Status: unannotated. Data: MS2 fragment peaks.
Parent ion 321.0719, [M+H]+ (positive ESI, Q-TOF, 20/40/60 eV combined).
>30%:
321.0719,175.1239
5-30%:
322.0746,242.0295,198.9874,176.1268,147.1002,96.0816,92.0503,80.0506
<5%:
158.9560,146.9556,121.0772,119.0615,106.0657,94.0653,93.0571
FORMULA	C14H17BrN4
SMILES	Brc1cnn(C2CCN(Cc3ccncc3)CC2)c1
